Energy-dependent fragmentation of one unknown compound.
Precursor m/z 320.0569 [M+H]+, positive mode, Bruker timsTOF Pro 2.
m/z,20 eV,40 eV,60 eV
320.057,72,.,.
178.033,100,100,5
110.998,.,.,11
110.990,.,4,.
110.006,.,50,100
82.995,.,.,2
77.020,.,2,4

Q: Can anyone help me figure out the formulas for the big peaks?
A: 178.033 C9H8NOS+
Q: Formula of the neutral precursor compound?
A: C13H12F3NO3S
Q: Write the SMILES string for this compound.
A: Cc1oc(-c2cccs2)nc1CC(=O)OCCC(F)(F)F
